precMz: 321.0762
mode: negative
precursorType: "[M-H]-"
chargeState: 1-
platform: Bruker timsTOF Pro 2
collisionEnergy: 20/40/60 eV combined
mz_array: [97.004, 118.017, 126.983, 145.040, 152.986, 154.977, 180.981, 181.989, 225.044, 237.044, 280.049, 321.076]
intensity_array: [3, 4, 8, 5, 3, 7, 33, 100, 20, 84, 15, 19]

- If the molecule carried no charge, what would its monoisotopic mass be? 322.0833
- Report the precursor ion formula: C14H14ClN4O3-
- Can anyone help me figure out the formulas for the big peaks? 280.049 C12H11ClN3O3-; 237.044 C11H10ClN2O2-; 225.044 C10H10ClN2O2-; 181.989 C7H3ClN2O2-; 180.981 C7H2ClN2O2-; 152.986 C6H2ClN2O-
- Which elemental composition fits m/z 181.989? C7H3ClN2O2-
- Which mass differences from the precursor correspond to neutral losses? C2H3N (acetonitrile) to 280.049
- Molecular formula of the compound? C14H15ClN4O3
- Rings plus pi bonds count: 9
- Notes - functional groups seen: amide, pyridine, aryl chloride
- Tentative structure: C1(COc2ncc(C(=O)NCc3nc(C)no3)cc2Cl)CC1
